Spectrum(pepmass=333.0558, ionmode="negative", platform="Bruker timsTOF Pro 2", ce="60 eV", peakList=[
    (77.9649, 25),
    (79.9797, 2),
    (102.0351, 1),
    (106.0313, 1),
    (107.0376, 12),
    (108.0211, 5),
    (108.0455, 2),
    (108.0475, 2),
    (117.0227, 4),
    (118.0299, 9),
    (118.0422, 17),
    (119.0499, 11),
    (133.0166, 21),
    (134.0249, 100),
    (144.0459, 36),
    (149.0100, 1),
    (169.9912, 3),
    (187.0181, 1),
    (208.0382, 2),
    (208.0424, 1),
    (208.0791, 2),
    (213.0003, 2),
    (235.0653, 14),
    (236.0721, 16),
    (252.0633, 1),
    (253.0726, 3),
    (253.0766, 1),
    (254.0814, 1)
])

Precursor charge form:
[M-H]-
Top-ranked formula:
C15H14N2O5S
Deduced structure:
NS(=O)(=O)c1ccc(O)c(NC(=O)c2ccc3c(c2)CCO3)c1
